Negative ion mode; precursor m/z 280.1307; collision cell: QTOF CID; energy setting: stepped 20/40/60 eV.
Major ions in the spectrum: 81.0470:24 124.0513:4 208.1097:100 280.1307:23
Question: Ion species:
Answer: [M-H]-
Question: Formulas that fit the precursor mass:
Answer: C13H19N3O4 (+1.5 ppm), C10H20FN3O5 (-2.6 ppm), C11H24FN3S2 (-5.7 ppm), C13H20ClN5 (-9.8 ppm); 16 CHNOPSFCl formulas within 10 ppm
Question: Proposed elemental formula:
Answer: C13H19N3O4
Question: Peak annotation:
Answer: 208.1097 C10H14N3O2-, 124.0513 C5H6N3O-, 81.0470 C4H5N2-
Question: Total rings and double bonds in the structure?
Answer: 6
Question: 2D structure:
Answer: Cn1cc(C(=O)N(CCC(=O)O)CC2CCCO2)cn1
